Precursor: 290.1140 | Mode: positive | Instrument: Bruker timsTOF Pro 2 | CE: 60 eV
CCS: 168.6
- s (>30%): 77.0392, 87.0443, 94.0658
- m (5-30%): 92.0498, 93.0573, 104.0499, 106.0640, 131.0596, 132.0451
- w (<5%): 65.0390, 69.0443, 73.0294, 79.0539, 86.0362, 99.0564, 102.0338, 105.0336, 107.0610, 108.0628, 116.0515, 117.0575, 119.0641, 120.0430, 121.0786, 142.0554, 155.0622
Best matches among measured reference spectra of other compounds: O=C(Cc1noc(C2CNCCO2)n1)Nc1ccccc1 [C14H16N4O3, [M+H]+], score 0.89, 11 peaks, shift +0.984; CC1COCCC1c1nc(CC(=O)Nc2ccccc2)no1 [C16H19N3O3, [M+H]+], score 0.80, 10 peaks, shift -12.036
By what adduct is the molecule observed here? [M+H]+
Give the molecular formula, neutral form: C14H15N3O4
Are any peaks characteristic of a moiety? 77.0392 = phenyl
What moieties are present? amide; benzene ring
Identify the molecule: 2-[5-(1,4-dioxan-2-yl)-1,2,4-oxadiazol-3-yl]-N-phenylacetamide
Assigned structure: O=C(Cc1noc(C2COCCO2)n1)Nc1ccccc1
